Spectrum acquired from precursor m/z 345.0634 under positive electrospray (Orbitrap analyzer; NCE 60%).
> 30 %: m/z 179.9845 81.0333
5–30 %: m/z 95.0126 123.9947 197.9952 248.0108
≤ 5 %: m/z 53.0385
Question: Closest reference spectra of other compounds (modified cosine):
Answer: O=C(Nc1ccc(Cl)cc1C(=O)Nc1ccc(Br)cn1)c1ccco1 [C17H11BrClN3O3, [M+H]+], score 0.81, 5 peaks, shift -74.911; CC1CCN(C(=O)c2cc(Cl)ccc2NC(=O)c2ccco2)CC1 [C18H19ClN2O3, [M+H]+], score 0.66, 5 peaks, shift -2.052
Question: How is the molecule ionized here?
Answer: [M+H]+
Question: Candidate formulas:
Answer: C17H13ClN2O4 (-0.8 ppm), C9H17ClN4O6S (+1.1 ppm), C10H13ClN8O2S (-2.8 ppm); 56 CHNOPSFCl formulas within 5 ppm
Question: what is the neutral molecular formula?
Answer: C17H13ClN2O4
Question: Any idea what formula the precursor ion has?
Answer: C17H14ClN2O4+
Question: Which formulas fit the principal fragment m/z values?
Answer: 179.9845 C8H3ClNO2+, 95.0126 C5H3O2+, 81.0333 C5H5O+
Question: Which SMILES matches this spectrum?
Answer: c1ccoc1C(=O)Nc1ccc(Cl)cc1C(=O)NCc1ccco1
